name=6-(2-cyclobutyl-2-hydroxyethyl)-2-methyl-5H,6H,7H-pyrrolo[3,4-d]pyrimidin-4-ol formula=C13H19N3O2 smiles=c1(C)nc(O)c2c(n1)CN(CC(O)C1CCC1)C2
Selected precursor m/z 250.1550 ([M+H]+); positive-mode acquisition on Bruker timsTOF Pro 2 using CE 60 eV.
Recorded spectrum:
strong (>30%): 78.0348 [C5H4N+] 80.0501 [C5H6N+] 107.0606 [C6H7N2+] 109.0767 [C6H9N2+]
medium (5-30%): 68.0505 [C4H6N+] 77.0396 [C6H5+] 79.0549 [C6H7+] 91.0546 [C7H7+] 94.0289 [C5H4NO+] 95.0611 [C5H7N2+] 96.0454 [C5H6NO+] 96.0688 [C5H8N2+] 105.0583 [C7H7N+] 119.0601 [C7H7N2+] 121.0759 [C7H9N2+] 123.0559 [C6H7N2O+] 132.0685 [C8H8N2+] 133.0767 [C8H9N2+] 137.0699 [C7H9N2O+] 145.0775
